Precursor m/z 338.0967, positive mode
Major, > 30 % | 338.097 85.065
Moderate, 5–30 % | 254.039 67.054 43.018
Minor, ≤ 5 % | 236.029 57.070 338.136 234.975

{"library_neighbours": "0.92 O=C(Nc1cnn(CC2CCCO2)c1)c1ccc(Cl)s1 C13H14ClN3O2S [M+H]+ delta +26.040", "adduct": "[M+H]+", "formula": "C15H16FN3O3S", "diagnostic_ions": "57.070 = butyl cation", "groups": "carboxylic acid, thioether, benzene ring, aryl fluoride", "smiles": "O=C(O)CSc1nnc(-c2ccc(F)cc2)n1CC1CCCO1", "instrument": "Orbitrap ID-X", "collision_energy": "NCE 20"}
